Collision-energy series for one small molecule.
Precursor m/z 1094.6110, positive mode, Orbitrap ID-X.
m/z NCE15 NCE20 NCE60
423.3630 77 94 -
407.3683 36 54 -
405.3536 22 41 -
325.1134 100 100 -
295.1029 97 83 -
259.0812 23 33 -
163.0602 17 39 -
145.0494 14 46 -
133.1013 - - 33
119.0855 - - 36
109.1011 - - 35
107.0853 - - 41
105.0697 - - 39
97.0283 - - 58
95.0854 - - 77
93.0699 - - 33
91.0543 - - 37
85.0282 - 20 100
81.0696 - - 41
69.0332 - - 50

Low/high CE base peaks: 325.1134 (C12H21O10+) / 85.0282 (C4H5O2+).
Adduct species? [M+NH4]+. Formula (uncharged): C53H88O22. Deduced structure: CC1(C)CCC2(COC3OC(CO)C(O)C(O)C3O)C(O)CC3(C)C(=CCC4C5(C)CCC(OC6OC(COC7OC(COC8OCC(O)C(O)C8O)C(O)C(O)C7O)C(O)C(O)C6O)C(C)(C)C5CCC43C)C2C1. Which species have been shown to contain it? Gymnema sylvestre.
